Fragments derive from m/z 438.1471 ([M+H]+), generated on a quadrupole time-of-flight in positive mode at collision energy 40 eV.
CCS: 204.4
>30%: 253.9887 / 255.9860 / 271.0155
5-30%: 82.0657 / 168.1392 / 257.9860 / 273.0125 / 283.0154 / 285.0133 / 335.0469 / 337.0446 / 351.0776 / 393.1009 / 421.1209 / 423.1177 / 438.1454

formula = C20H25Cl2N5O2
smiles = Cc1nc(C(=O)N2CCC(C3OCCCC3N)CC2)nn1-c1c(Cl)cccc1Cl
name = 2-{1-[1-(2,6-dichlorophenyl)-5-methyl-1H-1,2,4-triazole-3-carbonyl]piperidin-4-yl}oxan-3-amine
